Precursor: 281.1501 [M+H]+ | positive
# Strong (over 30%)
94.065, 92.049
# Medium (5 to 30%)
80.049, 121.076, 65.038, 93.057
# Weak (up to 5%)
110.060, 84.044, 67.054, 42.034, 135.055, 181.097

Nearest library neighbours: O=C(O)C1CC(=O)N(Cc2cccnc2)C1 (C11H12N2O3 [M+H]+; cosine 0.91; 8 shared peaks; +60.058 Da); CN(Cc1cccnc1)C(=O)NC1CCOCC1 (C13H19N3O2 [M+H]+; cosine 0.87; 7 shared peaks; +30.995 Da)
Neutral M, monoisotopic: 280.1423
Q: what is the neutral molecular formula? C14H20N2O4
Which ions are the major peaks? 121.076 C7H9N2+; 94.065 C6H8N+; 93.057 C6H7N+; 92.049 C6H6N+; 80.049 C5H6N+
Best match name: 3-{[(tert-butoxy)carbonyl][(pyridin-3-yl)methyl]amino}propanoic acid
Inferred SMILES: CC(C)(C)OC(=O)N(CCC(=O)O)Cc1cccnc1
MS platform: Orbitrap ID-X
CE: NCE 60%
